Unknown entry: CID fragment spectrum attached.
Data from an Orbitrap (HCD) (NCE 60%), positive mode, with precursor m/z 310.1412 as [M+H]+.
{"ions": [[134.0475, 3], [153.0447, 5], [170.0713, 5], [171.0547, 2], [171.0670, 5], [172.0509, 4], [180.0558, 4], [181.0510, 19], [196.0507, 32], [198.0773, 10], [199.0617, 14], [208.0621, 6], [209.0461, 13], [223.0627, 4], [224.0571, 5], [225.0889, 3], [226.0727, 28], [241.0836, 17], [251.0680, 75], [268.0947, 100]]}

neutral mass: 309.1338
precursor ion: C15H16N7O+
formula: C15H15N7O
rdbe: 12
class: Organoheterocyclic compounds / Benzoxazoles
name: Sapanisertib
smiles: CC(C)n1nc(-c2ccc3oc(N)nc3c2)c2c(N)ncnc21
